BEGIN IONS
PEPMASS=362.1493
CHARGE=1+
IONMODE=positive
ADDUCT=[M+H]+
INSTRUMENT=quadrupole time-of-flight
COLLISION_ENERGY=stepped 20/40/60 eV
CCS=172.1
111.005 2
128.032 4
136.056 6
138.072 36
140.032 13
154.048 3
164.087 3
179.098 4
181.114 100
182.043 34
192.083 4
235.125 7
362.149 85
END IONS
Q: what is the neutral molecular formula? C16H19F4N3O2. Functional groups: amide; aniline nitrogen; benzene ring; piperazine; trifluoromethyl; aryl fluoride. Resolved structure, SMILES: O=C(CC(F)(F)F)NCCC(=O)N1CCN(c2ccc(F)cc2)CC1.
